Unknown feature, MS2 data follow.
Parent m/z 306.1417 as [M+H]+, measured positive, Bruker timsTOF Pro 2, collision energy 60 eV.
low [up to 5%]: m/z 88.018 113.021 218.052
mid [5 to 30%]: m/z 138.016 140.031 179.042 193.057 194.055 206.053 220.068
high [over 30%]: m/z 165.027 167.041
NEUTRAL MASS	305.1340
FORMULA	C16H17F2N3O
SMILES	Fc1cc2ncc(N(CC3CCOC3)C3CC3)nc2cc1F
